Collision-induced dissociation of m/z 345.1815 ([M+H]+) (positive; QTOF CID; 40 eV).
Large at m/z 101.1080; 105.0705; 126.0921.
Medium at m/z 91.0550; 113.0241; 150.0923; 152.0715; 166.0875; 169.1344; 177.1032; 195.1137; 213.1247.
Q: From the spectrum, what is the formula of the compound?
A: C19H24N2O4
Q: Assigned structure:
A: C(=O)(CCc1ccccc1)N1CCCN(C(=O)C2(C(=O)O)CC2)CC1
Q: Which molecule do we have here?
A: 1-[4-(3-phenylpropanoyl)-1,4-diazepane-1-carbonyl]cyclopropane-1-carboxylic acid
